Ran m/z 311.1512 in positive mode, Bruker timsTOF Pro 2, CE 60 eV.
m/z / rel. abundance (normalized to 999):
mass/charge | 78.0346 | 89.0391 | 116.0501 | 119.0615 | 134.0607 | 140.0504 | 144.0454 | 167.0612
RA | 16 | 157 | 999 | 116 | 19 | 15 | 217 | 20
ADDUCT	[M+H]+
FORMULA	C17H18N4O2
SMILES	COC1CC(c2ncc[nH]2)N(C(=O)c2cccc3cc[nH]c23)C1
